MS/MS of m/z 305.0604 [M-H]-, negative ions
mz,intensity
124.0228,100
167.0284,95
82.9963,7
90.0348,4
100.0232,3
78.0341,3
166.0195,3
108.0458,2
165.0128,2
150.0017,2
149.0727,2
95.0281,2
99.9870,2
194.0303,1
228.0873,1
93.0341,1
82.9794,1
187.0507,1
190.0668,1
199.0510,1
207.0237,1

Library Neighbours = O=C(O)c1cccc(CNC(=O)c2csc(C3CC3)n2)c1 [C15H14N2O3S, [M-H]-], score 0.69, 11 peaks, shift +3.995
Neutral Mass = 306.0674
Formula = C14H14N2O4S
Fragments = 167.0284 C7H7N2OS-; 124.0228 C6H6NS-; 90.0348 C6H4N-
Smiles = Cc1cc(CNC(=O)c2csc(C3CC3)n2)oc1C(=O)O
Instrument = Bruker timsTOF Pro 2
Collision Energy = 40 eV
Ccs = 179.8
